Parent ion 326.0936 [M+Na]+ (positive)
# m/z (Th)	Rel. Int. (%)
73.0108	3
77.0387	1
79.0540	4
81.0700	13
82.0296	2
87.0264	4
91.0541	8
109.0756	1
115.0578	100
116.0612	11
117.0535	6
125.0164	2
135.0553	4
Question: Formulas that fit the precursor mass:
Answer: C9H16F3N3O5 (+0.6 ppm), C15H17N3O2S (+0.8 ppm), C17H15F2NO2 (-8.9 ppm); 45 CHNOPSFCl formulas within 10 ppm
Question: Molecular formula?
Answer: C15H17N3O2S
Question: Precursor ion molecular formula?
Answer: C15H17N3NaO2S+
Question: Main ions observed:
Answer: 115.0578 C6H11S+, 87.0264 C4H7S+, 81.0700 C6H9+, 79.0540 C6H7+
Question: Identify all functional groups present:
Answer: ester, thioether, pyridine, pyrazole
Question: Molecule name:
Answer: (thian-4-yl)methyl 6-(1H-pyrazol-1-yl)pyridine-2-carboxylate
Question: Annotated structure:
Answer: O=C(OCC1CCSCC1)c1cccc(-n2cccn2)n1
Question: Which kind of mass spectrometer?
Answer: Bruker timsTOF Pro 2
Question: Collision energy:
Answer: 60 eV
Question: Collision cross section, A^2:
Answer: 180.5
